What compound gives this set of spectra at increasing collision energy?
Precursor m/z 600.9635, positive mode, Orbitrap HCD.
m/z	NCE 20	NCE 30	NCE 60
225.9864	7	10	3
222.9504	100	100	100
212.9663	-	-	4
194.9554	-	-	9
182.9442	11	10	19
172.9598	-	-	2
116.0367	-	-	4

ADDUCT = [M+H]+
FORMULA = C25H19Br2ClN4O2
SMILES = c1cc(Cl)ccc1C1CN(C(=O)c2cnn3cc(Br)ccc23)CCN1C(=O)c1ccc(Br)cc1
NAME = eIF4A3-IN-2
